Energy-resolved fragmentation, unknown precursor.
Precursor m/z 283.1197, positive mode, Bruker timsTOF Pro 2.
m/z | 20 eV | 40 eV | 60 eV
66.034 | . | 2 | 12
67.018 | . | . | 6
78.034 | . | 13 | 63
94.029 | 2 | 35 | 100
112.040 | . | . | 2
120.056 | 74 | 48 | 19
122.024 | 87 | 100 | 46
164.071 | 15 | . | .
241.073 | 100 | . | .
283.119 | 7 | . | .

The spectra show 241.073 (C12H9N4O2+) as the strongest signal at low energy, with 94.029 (C5H4NO+) taking its place at high energy.
Which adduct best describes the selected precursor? [M+H]+. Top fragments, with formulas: 241.073 C12H9N4O2+; 120.056 C6H6N3+; 94.029 C5H4NO+; 78.034 C5H4N+; 66.034 C4H4N+. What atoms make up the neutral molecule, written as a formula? C15H14N4O2. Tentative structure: CC(C)Oc1ncccc1-c1nc(-c2ccccn2)no1.
